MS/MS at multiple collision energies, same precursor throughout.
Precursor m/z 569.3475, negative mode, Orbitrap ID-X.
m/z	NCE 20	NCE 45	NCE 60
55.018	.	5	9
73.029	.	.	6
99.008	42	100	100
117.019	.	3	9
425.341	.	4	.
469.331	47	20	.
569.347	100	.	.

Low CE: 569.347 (C34H49O7-) most intense. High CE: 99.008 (C4H3O3-) most intense.
{"adduct": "[M-H]-", "fragments": "469.331 C30H45O4-, 99.008 C4H3O3-", "formula": "C34H50O7", "smiles": "CC1(C(=O)O)CCC2(C)CCC3(C)C(=CC(=O)C4C5(C)CCC(OC(=O)CCC(=O)O)C(C)(C)C5CCC43C)C2C1", "name": "carbenoxolone"}
